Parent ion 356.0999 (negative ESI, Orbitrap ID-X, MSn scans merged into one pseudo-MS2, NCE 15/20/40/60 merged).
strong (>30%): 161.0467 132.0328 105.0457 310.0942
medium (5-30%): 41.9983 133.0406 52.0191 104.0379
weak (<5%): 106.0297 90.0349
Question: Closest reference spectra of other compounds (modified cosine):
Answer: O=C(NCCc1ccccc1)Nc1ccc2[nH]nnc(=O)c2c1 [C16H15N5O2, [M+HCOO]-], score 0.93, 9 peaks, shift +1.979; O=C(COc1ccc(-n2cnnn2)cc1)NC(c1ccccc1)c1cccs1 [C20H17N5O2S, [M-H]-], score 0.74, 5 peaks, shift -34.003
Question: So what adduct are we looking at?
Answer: [M+HCOO]-
Question: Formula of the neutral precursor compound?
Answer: C15H13N5O3
Question: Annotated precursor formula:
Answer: C16H14N5O5-
Question: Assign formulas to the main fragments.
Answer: 310.0942 C15H12N5O3-; 161.0467 C7H5N4O-; 132.0328 C7H4N2O-; 105.0457 C6H5N2-; 41.9983 CNO-
Question: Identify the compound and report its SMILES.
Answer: O=c1nn[nH]c2ccc(NC(=O)Nc3ccc(OC)cc3)cc12
